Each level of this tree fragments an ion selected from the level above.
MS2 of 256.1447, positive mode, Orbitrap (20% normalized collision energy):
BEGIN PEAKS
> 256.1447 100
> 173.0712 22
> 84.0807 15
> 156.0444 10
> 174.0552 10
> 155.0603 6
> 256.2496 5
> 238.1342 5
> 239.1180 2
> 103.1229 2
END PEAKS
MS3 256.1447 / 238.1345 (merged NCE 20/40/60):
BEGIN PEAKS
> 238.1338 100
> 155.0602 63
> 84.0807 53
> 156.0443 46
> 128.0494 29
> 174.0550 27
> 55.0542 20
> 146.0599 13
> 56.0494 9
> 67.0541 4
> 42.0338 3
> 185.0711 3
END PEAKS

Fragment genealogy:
C15H18N3O+, minus H2O gives C15H16N3+
Adduct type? [M+H]+. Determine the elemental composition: C15H17N3O. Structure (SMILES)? O=C(NC1CCNCC1)c1cccc2cccnc12.
